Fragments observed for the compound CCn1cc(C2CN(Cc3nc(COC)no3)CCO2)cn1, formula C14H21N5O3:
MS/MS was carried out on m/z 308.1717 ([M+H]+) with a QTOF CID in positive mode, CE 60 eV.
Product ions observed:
• 81.046 1000 <C4H5N2+>
• 109.077 916 <C6H9N2+>
• 95.061 684 <C5H7N2+>
• 123.092 329 <C7H11N2+>
• 120.057 309 <C6H6N3+>
• 93.047 278 <C5H5N2+>
• 134.072 274 <C7H8N3+>
• 80.051 204 <C5H6N+>
• 148.088 200 <C8H10N3+>
• 107.061 193 <C6H7N2+>
• 98.061 184 <C5H8NO+>
• 164.083 160 <C8H10N3O+>
• 94.053 154 <C5H6N2+>
• 121.077 153 <C7H9N2+>
• 119.061 131 <C7H7N2+>
